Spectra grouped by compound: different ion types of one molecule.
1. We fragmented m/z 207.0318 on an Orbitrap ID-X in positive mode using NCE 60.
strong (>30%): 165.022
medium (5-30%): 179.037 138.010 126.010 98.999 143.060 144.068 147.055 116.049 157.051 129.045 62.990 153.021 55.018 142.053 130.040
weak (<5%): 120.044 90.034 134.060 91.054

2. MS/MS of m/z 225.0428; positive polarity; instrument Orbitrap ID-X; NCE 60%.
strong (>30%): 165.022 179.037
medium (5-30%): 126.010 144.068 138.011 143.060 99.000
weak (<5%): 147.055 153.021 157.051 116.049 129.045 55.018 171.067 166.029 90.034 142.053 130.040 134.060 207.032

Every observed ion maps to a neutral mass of 224.0351 from 207.0318 as [M+H-H2O]+; 224.0355 from 225.0428 as [M+H]+.
{"formula": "C10H9ClN2O2", "fragments": "from the [M+H-H2O]+ precursor, 179.037 C9H8ClN2+, 165.022 C8H6ClN2+, 144.068 C9H8N2+, 143.060 C9H7N2+, 116.049 C8H6N+", "smiles": "O=C(O)CCc1nc2c(Cl)cccc2[nH]1"}
